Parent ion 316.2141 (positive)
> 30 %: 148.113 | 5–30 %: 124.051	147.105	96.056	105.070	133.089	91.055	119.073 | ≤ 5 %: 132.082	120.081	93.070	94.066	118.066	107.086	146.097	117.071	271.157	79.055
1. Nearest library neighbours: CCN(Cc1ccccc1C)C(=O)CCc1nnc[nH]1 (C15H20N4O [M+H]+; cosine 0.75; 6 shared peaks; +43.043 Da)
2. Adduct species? [M+H]+
3. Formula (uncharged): C17H25N5O
4. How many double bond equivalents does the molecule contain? 8
5. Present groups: amide, tertiary amine, benzene ring
6. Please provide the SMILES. CCN(Cc1ccc(CN(C)C)cc1)C(=O)CCc1nnc[nH]1
7. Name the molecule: N-({4-[(dimethylamino)methyl]phenyl}methyl)-N-ethyl-3-(4H-1,2,4-triazol-3-yl)propanamide
8. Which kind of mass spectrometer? Bruker timsTOF Pro 2
9. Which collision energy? 40 eV
10. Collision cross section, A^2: 168.4
